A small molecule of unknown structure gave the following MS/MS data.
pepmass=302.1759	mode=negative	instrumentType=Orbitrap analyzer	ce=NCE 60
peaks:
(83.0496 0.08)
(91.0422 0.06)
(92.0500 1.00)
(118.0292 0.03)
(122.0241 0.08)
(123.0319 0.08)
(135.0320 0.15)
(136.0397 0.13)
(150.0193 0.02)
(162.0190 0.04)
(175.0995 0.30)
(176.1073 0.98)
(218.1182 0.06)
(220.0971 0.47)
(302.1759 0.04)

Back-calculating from [M-H]-, 302.1759 + 1.0073 yields a neutral mass of 303.1832 Da.
Neutral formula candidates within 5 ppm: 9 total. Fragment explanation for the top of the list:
C18H25NO3 -0.9 ppm, 100%
C12H26N5O2P +2.5 ppm, 84%
C11H25N7OS -3.1 ppm, 85%
m/z 162.0190 is explained by C18H25NO3 as C8H4NO3-; no subformula of C11H25N7OS matches it.
Most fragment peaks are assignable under C18H25NO3, so it is kept (-0.9 ppm, RDBE 7).
Reading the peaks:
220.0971 C12H14NO3-, loss of C6H10
176.1073 C11H14NO-, loss of C7H10O2
175.0995 C11H13NO-, loss of C7H11O2
135.0320 C7H5NO2-, loss of C11H19O
92.0500 C6H6N-, loss of C12H18O3
Substructure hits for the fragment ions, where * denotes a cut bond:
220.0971 *OC(=O)c1ccc(NC(=O)CCCC)cc1
176.1073 *c1ccc(NC(=O)CCCC)cc1
175.0995 *c1ccc(NC(=O)CCCC)cc1
135.0320 *Nc1ccc(C(=O)O*)cc1
The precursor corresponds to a C18H25NO3 species with structure CCCCC(=O)Nc1ccc(C(=O)OC2CCCCC2)cc1.
